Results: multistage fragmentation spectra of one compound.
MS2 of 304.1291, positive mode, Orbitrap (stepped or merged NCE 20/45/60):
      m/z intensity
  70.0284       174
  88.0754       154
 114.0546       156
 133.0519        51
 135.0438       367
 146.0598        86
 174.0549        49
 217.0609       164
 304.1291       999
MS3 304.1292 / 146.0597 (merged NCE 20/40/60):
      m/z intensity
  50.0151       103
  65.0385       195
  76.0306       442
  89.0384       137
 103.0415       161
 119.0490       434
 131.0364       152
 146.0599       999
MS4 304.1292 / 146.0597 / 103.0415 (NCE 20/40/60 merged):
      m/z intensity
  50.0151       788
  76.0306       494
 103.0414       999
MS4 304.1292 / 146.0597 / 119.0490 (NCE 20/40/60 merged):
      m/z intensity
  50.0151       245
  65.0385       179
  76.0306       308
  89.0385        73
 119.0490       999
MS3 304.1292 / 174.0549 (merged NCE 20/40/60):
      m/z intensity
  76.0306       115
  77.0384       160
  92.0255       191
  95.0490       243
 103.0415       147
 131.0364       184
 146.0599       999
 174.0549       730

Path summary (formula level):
C15H18N3O4+, minus C5H10N2O2 gives C10H8NO2+
- What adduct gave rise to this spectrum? [M+H]+
- What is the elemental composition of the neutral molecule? C15H17N3O4
- SMILES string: COc1ccc(-c2nnc(CC(=O)N3CCOCC3)o2)cc1
- Structure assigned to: 2-[5-(4-METHOXYPHENYL)-1,3,4-OXADIAZOL-2-YL]-1-(MORPHOLIN-4-YL)ETHAN-1-ONE
